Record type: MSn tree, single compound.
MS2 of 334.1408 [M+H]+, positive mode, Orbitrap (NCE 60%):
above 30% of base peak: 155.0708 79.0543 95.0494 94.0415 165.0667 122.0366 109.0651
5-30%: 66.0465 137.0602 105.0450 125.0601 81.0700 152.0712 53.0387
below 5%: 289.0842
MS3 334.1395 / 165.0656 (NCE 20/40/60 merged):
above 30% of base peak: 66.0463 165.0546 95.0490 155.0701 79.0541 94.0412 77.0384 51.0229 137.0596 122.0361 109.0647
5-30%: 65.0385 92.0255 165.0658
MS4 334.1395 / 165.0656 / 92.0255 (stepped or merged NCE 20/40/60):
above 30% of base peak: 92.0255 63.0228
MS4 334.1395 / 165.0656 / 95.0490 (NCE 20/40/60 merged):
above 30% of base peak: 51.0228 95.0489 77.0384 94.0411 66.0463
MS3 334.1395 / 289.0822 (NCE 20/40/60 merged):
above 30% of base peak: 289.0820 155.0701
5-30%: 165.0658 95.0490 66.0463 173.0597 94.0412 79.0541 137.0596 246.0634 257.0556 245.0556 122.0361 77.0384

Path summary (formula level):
C16H20N3O5+, minus C2H7N gives C14H13N2O5+
What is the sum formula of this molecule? C16H19N3O5. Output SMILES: O(C)c1cc(-n2nc(C(=O)NCC)c(=O)cc2OC)ccc1OC. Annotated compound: 1-(3,4-DIMETHOXYPHENYL)-N-ETHYL-6-METHOXY-4-OXO-1,4-DIHYDROPYRIDAZINE-3-CARBOXAMIDE.
